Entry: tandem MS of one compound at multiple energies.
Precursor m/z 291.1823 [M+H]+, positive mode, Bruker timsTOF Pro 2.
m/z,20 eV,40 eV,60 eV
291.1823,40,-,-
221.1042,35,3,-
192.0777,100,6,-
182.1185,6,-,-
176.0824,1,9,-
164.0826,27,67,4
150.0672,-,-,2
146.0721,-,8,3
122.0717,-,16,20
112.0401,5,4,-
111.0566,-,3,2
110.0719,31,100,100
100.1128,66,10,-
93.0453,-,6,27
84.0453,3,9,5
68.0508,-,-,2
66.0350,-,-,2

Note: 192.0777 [C9H10N3O2+] is the top peak at low CE, replaced by 110.0719 [C5H8N3+] once the energy is high.
Base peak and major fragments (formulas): 221.1042 C10H13N4O2+; 192.0777 C9H10N3O2+; 164.0826 C8H10N3O+; 122.0717 C6H8N3+; 110.0719 C5H8N3+; 100.1128 C6H14N+; 93.0453 C5H5N2+
Write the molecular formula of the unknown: C15H22N4O2
Structure, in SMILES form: CCC(CC)N1CC(C(=O)Nc2nccc(C)n2)CC1=O
